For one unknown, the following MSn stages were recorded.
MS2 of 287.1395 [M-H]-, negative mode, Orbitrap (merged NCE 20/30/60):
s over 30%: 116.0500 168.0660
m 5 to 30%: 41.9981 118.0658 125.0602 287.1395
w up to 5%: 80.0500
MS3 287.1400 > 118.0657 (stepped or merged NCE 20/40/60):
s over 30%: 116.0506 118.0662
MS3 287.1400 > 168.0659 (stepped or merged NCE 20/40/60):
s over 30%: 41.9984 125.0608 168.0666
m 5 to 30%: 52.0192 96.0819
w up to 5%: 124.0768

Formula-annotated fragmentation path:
C16H19N2O3- -(C8H11NO3)-> C8H8N-
C16H19N2O3- -(C8H9N)-> C8H10NO3-
Question: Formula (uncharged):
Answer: C16H20N2O3
Question: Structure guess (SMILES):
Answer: O=C(NC1(C(=O)O)CCCCC1)N1CCc2ccccc21
